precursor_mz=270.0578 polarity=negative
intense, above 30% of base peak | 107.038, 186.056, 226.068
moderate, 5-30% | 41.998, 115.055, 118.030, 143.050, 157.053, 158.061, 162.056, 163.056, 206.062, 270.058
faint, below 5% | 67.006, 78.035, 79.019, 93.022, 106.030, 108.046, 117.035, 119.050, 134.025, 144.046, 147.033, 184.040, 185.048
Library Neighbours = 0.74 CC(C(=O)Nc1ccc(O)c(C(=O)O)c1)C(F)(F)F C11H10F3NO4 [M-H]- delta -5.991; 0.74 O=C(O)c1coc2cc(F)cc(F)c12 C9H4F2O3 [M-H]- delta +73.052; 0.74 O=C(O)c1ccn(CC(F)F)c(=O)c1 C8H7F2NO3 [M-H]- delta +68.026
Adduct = [M-H]-
Formula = C12H11F2NO4
Fragments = 226.068 C11H10F2NO2-, 186.056 C11H8NO2-, 157.053 C10H7NO-, 118.030 C7H4NO-, 107.038 C6H5NO-
Smiles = N(C(=O)C1CC(F)(F)C1)c1ccc(O)c(C(=O)O)c1
Name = 5-(3,3-difluorocyclobutaneamido)-2-hydroxybenzoic acid
Instrument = Orbitrap ID-X, MSn scans merged into one pseudo-MS2
Collision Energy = NCE 20/30/40/60 merged
